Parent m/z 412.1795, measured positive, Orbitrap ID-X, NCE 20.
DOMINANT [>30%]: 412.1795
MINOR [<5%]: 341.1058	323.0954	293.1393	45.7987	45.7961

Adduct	[M+H]+
Neutral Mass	411.1729
Formula	C21H25N5O2S
Neutral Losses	C4H9N (pyrrolidine) to 341.1058
Rdbe	12
Smiles	CCc1ccc(-c2ccc(-n3nc(C)c(S(=O)(=O)N4CCCC4)c3C)nn2)cc1
Name	3-[3,5-DIMETHYL-4-(PYRROLIDINE-1-SULFONYL)-1H-PYRAZOL-1-YL]-6-(4-ETHYLPHENYL)PYRIDAZINE
